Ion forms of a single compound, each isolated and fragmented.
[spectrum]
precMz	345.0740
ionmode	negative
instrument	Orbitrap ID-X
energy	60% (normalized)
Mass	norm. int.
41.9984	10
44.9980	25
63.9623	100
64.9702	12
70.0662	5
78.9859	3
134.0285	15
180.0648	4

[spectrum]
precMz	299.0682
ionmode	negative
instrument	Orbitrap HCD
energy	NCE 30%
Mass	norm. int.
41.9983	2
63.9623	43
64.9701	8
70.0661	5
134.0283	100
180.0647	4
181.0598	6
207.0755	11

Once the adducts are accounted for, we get 300.0758 from 345.0740 as [M+HCOO]-; 300.0755 from 299.0682 as [M-H]-.
- Which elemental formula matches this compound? C10H15F3N2O3S
- Major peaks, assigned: from the [M+HCOO]- precursor, 134.0285 C4H8NO2S-; 70.0662 C4H8N-; 64.9702 HO2S-; 63.9623 O2S-; 41.9984 CNO-
- Structure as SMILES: C1CN(C(=O)NCC2(C(F)(F)F)CC2)CCS1(=O)=O
